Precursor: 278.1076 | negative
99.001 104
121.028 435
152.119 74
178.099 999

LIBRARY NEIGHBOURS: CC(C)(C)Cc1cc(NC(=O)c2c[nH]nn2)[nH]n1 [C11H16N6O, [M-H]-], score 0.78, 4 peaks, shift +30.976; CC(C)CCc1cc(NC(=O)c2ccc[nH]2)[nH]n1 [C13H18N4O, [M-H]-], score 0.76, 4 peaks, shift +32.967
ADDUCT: [M-H]-
FORMULA: C12H17N5OS
FRAGMENTS: 178.099 C9H12N3O-; 152.119 C8H14N3-; 121.028 C5H3N3O-; 99.001 C3H3N2S-
SMILES: CC(C)(C)Cc1cc(NC(=O)Nc2nccs2)n[nH]1
INSTRUMENT: Bruker timsTOF Pro 2
COLLISION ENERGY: 40 eV
CCS: 267.3
